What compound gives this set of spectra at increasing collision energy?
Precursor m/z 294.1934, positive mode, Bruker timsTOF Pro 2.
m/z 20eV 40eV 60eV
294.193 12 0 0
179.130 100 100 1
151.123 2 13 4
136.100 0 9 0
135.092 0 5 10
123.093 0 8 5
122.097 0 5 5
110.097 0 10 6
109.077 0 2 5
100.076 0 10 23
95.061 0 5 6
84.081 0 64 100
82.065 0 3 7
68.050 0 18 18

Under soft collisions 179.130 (C9H15N4+) leads; under hard collisions 84.081 (C5H10N+) leads.
ADDUCT: [M+H]+
FRAGMENTS: 179.130 C9H15N4+; 151.123 C9H15N2+; 135.092 C8H11N2+; 110.097 C7H12N+; 100.076 C5H10NO+; 84.081 C5H10N+; 68.050 C4H6N+
FORMULA: C14H23N5O2
SMILES: c1(CN2CCCCC2C(=O)N2CCOCC2)cn(C)nn1
